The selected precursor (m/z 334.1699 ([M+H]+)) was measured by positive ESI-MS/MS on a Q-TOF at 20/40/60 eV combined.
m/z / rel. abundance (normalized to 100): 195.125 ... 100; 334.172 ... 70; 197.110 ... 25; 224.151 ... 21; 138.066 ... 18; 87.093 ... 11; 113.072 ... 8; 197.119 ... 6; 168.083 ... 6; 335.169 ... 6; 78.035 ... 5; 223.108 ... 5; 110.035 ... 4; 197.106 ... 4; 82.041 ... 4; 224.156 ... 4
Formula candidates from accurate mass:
C16H23N5OS (+0.9 ppm), C13H21F6N3 (-4.0 ppm), C21H20FN3 (-4.5 ppm), C15H27NO5S (+4.9 ppm), C10H23ClF3N7 (-8.8 ppm); 32 CHNOPSFCl formulas within 10 ppm
Neutral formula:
C16H23N5OS
Which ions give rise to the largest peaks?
224.151 C10H18N5O+, 197.110 C10H17N2S+, 195.125 C9H15N4O+, 138.066 C6H8N3O+, 87.093 C4H11N2+
Identify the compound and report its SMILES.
C(=O)(NCC(C)N1CCc2sccc2C1)Nc1cnn(CC)c1
